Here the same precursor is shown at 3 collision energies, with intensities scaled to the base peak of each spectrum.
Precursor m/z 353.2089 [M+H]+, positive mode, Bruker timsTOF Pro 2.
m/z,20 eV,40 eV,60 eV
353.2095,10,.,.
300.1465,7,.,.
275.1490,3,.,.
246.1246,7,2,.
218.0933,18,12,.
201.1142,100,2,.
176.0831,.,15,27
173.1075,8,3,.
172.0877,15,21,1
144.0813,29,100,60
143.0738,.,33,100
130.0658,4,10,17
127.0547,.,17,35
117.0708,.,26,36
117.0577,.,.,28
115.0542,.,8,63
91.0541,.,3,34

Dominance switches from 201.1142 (C11H13N4+) to 143.0738 (C10H9N+) across the collision energy range.
1. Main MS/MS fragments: 201.1142 C11H13N4+; 172.0877 C10H10N3+; 144.0813 C10H10N+; 143.0738 C10H9N+; 130.0658 C9H8N+; 127.0547 C10H7+; 117.0708 C9H9+; 117.0577 C8H7N+
2. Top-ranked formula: C19H24N6O
3. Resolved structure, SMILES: CC(NCC1CCCOC1c1cn[nH]c1)c1ccccc1-n1ccnn1
